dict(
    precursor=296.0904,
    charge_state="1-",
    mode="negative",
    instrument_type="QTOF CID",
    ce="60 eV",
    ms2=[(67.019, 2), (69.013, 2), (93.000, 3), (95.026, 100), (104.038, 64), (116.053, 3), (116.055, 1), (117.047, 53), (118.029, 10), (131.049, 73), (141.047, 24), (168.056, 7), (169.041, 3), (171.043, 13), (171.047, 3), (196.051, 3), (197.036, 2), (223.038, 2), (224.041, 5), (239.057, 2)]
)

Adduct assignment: [M-H]-. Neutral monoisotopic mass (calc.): 297.0974. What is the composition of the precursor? C13H10N7O2-. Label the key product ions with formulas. 95.026 C4H3N2O-. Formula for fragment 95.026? C4H3N2O-. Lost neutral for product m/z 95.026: C9H7N5O. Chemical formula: C13H11N7O2. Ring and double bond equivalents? 12. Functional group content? amide; benzene ring. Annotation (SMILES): Cn1nnnc1-c1cccc(NC(=O)c2ccc(=O)[nH]n2)c1.
